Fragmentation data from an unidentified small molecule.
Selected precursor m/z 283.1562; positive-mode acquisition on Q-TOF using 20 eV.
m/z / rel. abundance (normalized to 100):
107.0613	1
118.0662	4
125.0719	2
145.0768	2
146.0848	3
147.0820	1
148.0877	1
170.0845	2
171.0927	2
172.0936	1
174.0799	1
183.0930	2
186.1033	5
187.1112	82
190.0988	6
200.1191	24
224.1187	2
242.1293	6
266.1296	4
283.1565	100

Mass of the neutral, [M+H]+ basis: 283.1562 - 1.0073 = 282.1489 Da
Taking C16H18N4O from the 20 candidates at 10 ppm (+3.1 ppm error, RDBE 10).
Which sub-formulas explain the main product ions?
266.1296 C16H16N3O+, loss of ammonia (H3N)
200.1191 C12H14N3+, loss of C4H5NO
190.0988 C10H12N3O+, loss of C6H7N
186.1033 C11H12N3+, loss of C5H7NO
Fragmentation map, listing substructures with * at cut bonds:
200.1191 *CNc1c(C)nn(-c2ccccc2)c1C
186.1033 *Nc1c(C)nn(-c2ccccc2)c1C
Answer: 3,5-dimethyl-N-[(5-methyl-1,2-oxazol-3-yl)methyl]-1-phenyl-1H-pyrazol-4-amine; C16H18N4O; Cc1cc(CNc2c(C)nn(-c3ccccc3)c2C)no1
